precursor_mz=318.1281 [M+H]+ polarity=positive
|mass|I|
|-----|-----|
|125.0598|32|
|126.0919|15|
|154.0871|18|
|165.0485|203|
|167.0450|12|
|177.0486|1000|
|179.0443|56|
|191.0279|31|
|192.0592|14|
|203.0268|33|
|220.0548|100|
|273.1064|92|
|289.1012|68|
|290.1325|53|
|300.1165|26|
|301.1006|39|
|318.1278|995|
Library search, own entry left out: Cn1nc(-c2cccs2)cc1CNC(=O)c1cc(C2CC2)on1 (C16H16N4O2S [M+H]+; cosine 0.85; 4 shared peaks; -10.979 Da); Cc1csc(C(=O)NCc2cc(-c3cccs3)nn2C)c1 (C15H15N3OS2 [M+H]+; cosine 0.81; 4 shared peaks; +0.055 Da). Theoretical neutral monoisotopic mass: 317.1198. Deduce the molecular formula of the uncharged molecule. C16H19N3O2S. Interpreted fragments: 301.1006 C16H17N2O2S+; 290.1325 C15H20N3OS+; 289.1012 C15H17N2O2S+; 273.1064 C15H17N2OS+; 220.0548 C10H10N3OS+; 203.0268 C10H7N2OS+; 177.0486 C9H9N2S+; 165.0485 C8H9N2S+. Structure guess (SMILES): O=C(Nc1nc2ccc(C)cc2s1)C1NCC12CCOCC2. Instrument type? Bruker timsTOF Pro 2. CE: 20 eV. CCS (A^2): 179.4.
